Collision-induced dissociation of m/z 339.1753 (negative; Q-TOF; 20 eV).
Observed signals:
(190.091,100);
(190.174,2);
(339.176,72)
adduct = [M-H]-
candidate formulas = C10H28N8OS2 (-0.5 ppm), C15H22F2N6O (+0.8 ppm), C17H28N2O3S (+1.5 ppm), C13H24N8OS (+9.4 ppm); 40 CHNOPSFCl formulas within 10 ppm
formula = C17H28N2O3S
fragments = 190.091 C8H16NO2S-
groups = amide; sulfonamide
smiles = CC1CCC(NS(=O)(=O)CC(=O)NC2C3C4CCC(C4)C23)CC1
name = 2-[(4-methylcyclohexyl)sulfamoyl]-N-{tricyclo[3.2.1.0,2,4]octan-3-yl}acetamide
